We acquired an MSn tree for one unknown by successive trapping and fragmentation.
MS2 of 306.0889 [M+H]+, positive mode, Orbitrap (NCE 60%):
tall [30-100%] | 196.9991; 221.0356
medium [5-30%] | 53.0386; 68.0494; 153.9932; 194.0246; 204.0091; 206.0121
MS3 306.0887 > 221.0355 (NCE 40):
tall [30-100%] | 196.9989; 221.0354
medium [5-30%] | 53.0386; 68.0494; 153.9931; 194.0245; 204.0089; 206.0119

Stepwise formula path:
C12H15F3N3OS+ -(C4H7NO)-> C8H8F3N2S+
Question: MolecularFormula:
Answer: C12H14F3N3OS
Question: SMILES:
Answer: O=C(NC1CC1)C1CCCN1c1ncc(C(F)(F)F)s1
